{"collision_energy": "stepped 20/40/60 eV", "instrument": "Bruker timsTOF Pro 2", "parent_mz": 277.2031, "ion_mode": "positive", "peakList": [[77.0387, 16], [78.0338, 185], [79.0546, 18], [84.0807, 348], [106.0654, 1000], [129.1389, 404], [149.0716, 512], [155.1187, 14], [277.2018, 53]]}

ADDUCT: [M+H]+
FORMULA: C15H24N4O
SMILES: CC(NC(=O)N1CCCC(N(C)C)C1)c1ccccn1
